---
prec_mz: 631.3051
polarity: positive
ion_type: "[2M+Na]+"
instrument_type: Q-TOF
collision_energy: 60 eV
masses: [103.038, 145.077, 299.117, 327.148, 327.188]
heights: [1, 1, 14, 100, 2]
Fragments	327.148 C20H20N2NaO+
Formula	C20H20N2O
Smiles	C1CCC1(NC(=O)Cc1c[nH]c2ccccc12)c1ccccc1
